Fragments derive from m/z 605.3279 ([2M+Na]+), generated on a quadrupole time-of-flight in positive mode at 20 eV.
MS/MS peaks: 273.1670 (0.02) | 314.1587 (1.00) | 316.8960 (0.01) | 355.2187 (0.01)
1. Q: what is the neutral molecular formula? C14H21N5O2
